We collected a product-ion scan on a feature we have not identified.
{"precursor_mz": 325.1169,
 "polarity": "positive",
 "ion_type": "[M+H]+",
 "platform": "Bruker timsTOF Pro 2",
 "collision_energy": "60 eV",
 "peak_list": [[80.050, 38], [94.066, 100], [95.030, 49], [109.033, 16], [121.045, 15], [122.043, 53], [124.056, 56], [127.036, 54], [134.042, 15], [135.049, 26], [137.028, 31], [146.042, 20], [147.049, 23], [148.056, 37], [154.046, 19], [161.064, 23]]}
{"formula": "C16H15F3N2O2", "smiles": "Fc1ccc(N(CC(F)F)C(=O)c2oc(C3CC3)nc2C)cc1"}
